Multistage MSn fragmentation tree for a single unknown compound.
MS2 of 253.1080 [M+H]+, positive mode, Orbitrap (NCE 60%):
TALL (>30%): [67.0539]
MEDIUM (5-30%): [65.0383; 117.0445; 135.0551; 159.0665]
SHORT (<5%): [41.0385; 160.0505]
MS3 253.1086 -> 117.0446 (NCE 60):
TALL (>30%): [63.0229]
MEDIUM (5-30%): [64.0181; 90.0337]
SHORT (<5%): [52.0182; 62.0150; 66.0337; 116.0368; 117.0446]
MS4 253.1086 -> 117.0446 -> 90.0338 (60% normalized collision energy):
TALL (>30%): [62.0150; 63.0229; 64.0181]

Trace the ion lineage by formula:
C14H13N4O+ -(C7H8N2O)-> C7H5N2+ -(CHN)-> C6H4N+
formula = C14H12N4O
smiles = C1=CCC(c2nc(-c3nccc4[nH]ccc34)no2)C1
